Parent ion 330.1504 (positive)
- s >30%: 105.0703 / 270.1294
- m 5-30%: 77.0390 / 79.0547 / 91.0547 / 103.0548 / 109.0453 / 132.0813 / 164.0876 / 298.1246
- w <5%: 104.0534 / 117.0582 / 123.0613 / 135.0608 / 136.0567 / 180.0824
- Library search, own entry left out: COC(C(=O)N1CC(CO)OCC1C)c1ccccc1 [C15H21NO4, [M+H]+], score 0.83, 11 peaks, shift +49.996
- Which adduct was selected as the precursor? [M+H]+
- Monoisotopic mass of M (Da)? 329.1427
- Based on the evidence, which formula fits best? C19H20FNO3
- Parent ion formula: C19H21FNO3+
- Detected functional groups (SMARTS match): amide, methoxy, benzene ring, morpholine, aryl fluoride
- Please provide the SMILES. c1(F)cccc(C2CN(C(=O)C(OC)c3ccccc3)CCO2)c1
- Instrument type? Bruker timsTOF Pro 2
- CE: stepped 20/40/60 eV
- CCS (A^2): 171.5
